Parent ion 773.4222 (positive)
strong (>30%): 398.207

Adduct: [2M+Na]+
Formula: C20H29N3O4
Rdbe: 8
Instrument: Bruker timsTOF Pro 2
Collision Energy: 20/40/60 eV combined
Ccs: 283.8
